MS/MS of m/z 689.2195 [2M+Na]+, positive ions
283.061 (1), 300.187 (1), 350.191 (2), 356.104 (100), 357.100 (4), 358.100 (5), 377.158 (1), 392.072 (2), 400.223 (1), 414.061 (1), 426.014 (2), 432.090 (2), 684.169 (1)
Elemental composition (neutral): C16H19N3O3S. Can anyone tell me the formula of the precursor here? C32H38N6NaO6S2+. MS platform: Bruker timsTOF Pro 2. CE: 20 eV. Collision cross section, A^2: 250.1.
